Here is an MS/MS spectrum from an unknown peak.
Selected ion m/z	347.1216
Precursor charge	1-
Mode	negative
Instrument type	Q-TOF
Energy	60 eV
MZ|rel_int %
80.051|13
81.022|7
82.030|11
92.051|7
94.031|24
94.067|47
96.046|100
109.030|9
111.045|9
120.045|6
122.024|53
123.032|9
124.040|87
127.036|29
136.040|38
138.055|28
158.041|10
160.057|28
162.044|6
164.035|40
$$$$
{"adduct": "[M-H]-", "formula": "C18H18F2N2O3", "smiles": "c1(C)cc(O)cc(=O)n1CC(=O)NC1CCCc2c(F)cc(F)cc21"}
